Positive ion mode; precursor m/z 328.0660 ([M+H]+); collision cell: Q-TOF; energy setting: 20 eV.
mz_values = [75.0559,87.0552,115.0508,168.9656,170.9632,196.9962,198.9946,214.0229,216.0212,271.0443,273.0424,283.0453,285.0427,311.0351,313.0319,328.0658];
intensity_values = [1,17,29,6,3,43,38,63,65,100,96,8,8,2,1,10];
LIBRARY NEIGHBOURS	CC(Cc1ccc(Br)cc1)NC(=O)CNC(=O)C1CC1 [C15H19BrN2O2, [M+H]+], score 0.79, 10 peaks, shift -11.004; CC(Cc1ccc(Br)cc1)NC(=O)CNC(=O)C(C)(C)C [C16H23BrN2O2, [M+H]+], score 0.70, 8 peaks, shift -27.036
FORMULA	C13H18BrN3O2
RDBE	6
SMILES	CC(Cc1ccc(Br)cc1)NC(=O)CNC(=O)CN
